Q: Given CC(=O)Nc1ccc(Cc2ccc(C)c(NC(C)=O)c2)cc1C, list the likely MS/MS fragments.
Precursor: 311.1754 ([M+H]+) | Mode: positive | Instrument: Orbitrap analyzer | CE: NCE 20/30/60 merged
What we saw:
strong (>30%): 120.080 162.091
medium (5-30%): 121.064 148.112 269.165 311.173
weak (<5%): 202.109 293.165
